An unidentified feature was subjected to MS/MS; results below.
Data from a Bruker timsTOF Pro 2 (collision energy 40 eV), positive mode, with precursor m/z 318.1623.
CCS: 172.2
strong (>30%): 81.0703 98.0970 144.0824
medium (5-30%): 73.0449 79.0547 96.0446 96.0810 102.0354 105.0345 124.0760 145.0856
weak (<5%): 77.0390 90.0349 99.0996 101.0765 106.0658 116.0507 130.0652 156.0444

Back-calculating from [M+H]+, 318.1623 - 1.0073 yields a neutral mass of 317.1550 Da.
A 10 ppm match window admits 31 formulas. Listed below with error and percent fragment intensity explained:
C14H21F2N3O3 -0.2 ppm, 97%
C10H20FN9S +1.2 ppm, 97%
C15H25FNO3P -1.8 ppm, 97%
C17H20FN3O2 +3.4 ppm, 99%
C14H24FN3O2S -7.3 ppm, 97%
The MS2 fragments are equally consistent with C17H20FN3O2 and with C14H21F2N3O3; C17H20FN3O2 is the formula (+3.4 ppm, RDBE 9).
My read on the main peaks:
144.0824 C7H11FNO+, loss of C10H10N2O
124.0760 C7H10NO+, loss of C10H11FN2O
98.0970 C6H12N+, loss of C11H9FN2O2
96.0810 C6H10N+, loss of C11H11FN2O2
96.0446 C5H6NO+, loss of C12H15FN2O
81.0703 C6H9+, loss of C11H12FN3O2
79.0547 C6H7+, loss of C11H14FN3O2
Suggested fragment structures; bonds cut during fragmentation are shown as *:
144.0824 *C(=O)N1CCCC(C)(F)C1
124.0760 *C(=O)N1CCCC(*)(C)C1
98.0970 *N1CCCC(*)(C)C1
96.0810 *N1CCCC(*)(C)C1
The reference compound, Cc1noc(-c2ccccc2)c1NC(=O)N1CCCC(C)(F)C1, has the formula C17H20FN3O2.
